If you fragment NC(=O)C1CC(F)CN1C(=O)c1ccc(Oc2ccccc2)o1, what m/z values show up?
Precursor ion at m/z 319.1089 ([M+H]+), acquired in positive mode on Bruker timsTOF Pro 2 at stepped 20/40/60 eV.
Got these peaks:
mz;Abundance
95.0737;13.2
187.0379;100.0
220.0824;13.2
250.0633;11.9
